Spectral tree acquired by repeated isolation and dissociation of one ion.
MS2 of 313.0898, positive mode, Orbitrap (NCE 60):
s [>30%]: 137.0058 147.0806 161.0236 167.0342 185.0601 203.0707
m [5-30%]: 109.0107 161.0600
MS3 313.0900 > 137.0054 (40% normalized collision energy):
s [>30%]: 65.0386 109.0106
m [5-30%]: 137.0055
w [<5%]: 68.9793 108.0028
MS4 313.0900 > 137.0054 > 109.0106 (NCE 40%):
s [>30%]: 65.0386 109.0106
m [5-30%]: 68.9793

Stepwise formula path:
C18H17O3S+ -(C11H12O2)-> C7H5OS+ -(CO)-> C6H5S+
1. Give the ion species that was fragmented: [M+H]+
2. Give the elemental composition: C18H16O3S
3. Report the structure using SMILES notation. O=C(C=Cc1cccs1)c1ccc2c(c1O)C=CC(C)(C)O2
4. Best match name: SYP-5
